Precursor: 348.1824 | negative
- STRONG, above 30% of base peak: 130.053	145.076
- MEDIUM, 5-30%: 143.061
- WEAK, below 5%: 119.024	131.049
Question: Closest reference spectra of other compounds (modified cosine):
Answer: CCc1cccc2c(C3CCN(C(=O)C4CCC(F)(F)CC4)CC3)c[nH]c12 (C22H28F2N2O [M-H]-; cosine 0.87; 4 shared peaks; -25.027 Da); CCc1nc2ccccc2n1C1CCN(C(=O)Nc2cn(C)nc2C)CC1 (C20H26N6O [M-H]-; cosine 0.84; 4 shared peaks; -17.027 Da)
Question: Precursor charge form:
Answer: [M-H]-
Question: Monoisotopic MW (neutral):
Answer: 349.1903
Question: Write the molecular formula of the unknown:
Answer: C20H23N5O
Question: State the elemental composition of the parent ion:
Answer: C20H22N5O-
Question: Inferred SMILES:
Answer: CCc1nc2ccccc2n1C1CCN(C(=O)Nc2ccncc2)CC1
Question: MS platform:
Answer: Bruker timsTOF Pro 2
Question: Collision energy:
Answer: 60 eV
Question: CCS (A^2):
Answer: 201.4
